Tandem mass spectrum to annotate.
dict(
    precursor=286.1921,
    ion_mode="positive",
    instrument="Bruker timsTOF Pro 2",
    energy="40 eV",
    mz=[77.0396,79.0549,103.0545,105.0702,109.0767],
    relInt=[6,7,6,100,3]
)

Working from [M+H]+: M = 286.1921 - 1.0073 = 285.1848 Da.
Of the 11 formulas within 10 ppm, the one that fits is C17H23N3O (+2.5 ppm, RDBE 8).
How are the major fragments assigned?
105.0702 C8H9+, loss of C9H15N3O
103.0545 C8H7+, loss of C9H17N3O
79.0549 C6H7+, loss of C11H17N3O
77.0396 C6H5+, loss of C11H19N3O; phenyl
Solution: 3-{3,5-dimethyl-1-[(4-methylphenyl)methyl]-1H-pyrazol-4-yl}-N-methylpropanamide (C17H23N3O), SMILES CNC(=O)CCc1c(C)nn(Cc2ccc(C)cc2)c1C.
